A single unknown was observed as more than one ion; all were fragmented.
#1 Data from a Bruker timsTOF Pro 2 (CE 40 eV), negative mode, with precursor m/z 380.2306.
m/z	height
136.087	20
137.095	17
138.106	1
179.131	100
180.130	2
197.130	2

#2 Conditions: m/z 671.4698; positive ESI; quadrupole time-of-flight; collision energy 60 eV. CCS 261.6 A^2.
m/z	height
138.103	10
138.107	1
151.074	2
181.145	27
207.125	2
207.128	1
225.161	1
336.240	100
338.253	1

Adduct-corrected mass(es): 335.2324 from 380.2306 as [M+HCOO]-, 335.2313 from 671.4698 as [2M+H]+.
{"formula": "C17H29N5O2", "fragments": "from the [2M+H]+ precursor, 336.240 C17H30N5O2+; 181.145 C9H17N4+; 138.103 C7H12N3+", "smiles": "CC1CC(CNC(=O)N2CCn3c(C(C)C)nnc3C2C)CCO1"}
